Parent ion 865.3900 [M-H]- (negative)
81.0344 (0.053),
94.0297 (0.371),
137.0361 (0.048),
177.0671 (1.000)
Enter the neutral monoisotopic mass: 866.3963. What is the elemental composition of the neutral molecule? C45H54N8O10. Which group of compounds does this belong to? Peptidomimetics / Depsipeptides. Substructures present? lactone, amide, lactam, ketone, aniline nitrogen, benzene ring, pyridine. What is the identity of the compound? Pristinamycin IA. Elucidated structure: CCC1NC(=O)C(NC(=O)c2ncccc2O)C(C)OC(=O)C(c2ccccc2)NC(=O)C2CC(=O)CCN2C(=O)C(Cc2ccc(N(C)C)cc2)N(C)C(=O)C2CCCN2C1=O. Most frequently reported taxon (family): Streptomycetaceae. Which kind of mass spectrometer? Orbitrap ID-X. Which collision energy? NCE 60%.
